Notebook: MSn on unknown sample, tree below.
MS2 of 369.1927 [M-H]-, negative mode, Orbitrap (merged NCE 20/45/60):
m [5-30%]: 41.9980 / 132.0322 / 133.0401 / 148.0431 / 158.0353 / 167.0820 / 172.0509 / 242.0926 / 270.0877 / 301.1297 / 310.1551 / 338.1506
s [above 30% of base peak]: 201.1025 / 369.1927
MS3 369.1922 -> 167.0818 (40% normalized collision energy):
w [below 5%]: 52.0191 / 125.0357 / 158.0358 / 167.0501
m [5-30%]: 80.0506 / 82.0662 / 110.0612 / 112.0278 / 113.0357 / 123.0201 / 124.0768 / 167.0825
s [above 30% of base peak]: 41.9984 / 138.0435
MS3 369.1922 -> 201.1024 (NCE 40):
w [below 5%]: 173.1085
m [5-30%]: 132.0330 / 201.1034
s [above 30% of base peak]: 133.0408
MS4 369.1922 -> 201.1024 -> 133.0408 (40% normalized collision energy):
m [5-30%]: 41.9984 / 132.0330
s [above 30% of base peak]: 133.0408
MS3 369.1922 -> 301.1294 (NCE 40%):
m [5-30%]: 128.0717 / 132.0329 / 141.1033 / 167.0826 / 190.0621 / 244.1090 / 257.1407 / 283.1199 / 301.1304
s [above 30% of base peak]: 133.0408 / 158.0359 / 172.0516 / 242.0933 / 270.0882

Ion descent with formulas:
C20H25N4O3- -(C12H14N2O)-> C8H11N2O2-
C20H25N4O3- -(C8H12N2O2)-> C12H13N2O- -(C5H8)-> C7H5N2O-
C20H25N4O3- -(C5H8)-> C15H17N4O3-
FORMULA	C20H26N4O3
SMILES	N1(C(=O)c2ccc3c(c2)[nH]c(=O)n3C2CCCC2)CCCCC1C(=O)NC
